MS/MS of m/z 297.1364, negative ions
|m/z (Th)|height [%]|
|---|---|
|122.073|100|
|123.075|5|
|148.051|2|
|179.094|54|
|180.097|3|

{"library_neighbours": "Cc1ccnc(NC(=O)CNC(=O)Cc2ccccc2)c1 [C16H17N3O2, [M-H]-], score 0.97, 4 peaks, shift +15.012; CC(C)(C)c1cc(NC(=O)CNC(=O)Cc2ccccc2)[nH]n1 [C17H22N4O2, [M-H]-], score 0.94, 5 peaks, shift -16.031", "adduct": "[M-H]-", "formula": "C16H18N4O2", "fragments": "179.094 C8H11N4O-, 122.073 C6H8N3-", "groups": "amide, benzene ring, pyrazole", "smiles": "O=C(Cc1ccccc1)NCC(=O)Nc1cc(C2CC2)n[nH]1", "instrument": "Bruker timsTOF Pro 2", "collision_energy": "40 eV", "ccs": "180.5"}
